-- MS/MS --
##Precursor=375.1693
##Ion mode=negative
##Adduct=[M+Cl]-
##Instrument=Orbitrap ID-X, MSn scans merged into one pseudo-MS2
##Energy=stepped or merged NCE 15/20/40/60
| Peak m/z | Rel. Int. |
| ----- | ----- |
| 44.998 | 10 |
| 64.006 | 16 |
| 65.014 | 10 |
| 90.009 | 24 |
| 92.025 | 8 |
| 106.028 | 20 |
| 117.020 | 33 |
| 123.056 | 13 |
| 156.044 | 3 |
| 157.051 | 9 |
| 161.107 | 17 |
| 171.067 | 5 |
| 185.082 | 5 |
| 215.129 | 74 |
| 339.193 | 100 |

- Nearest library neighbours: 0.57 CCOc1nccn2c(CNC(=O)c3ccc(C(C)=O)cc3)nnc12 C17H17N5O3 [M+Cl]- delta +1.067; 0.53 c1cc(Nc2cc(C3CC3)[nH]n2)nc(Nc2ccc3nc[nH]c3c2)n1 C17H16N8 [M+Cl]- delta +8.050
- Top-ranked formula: C18H24N6O
- Tentative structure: CCCC(CCC)C(=O)Nc1c(C#N)cnn1-c1nc(C)cc(C)n1
